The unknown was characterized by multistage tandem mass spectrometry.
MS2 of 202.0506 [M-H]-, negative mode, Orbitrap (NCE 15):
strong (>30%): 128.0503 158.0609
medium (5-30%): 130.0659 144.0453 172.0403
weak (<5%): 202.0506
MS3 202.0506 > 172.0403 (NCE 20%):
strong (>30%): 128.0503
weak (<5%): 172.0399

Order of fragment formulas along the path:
C11H8NO3- -(CH2O)-> C10H6NO2-
What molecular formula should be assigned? C11H9NO3
Top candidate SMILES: COc1c(C(=O)O)cnc2ccccc12
